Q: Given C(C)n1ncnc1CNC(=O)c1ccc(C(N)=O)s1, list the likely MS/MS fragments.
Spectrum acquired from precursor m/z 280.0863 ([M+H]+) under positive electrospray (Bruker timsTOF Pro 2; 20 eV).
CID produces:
peak_mz height
110.072 0.215
110.990 0.021
153.996 1.000
155.993 0.039
262.077 0.035
263.061 0.038
280.087 0.471
CCS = 166.2
